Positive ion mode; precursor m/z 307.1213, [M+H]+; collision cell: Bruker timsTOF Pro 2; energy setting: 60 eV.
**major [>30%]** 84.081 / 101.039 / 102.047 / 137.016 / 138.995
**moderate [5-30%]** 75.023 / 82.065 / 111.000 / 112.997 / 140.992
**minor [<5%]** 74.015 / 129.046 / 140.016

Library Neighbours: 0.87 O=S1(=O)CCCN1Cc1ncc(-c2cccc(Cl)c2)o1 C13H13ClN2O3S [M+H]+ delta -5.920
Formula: C16H19ClN2O2
Fragments: 111.000 C6H4Cl+; 84.081 C5H10N+; 82.065 C5H8N+; 75.023 C6H3+
Groups: alcohol; tertiary amine; benzene ring; aryl chloride
Smiles: OCCCN(Cc1ncc(-c2ccc(Cl)cc2)o1)C1CC1
